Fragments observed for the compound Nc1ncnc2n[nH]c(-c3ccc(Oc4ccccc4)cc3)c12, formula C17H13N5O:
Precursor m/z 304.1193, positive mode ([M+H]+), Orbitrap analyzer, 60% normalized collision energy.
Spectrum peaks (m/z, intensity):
58.065|117
65.038|1000 = C5H5+
91.054|351
95.049|278 = C6H7O+
111.044|363
141.070|284 = C11H9+
166.053|172
170.073|115 = C12H10O+
181.051|971 = C10H5N4+
183.079|201
184.075|807
194.059|140
209.046|359 = C11H5N4O+
210.078|968 = C11H8N5+
211.086|326
235.087|483
260.082|134
277.109|134
304.121|248 = C17H14N5O+
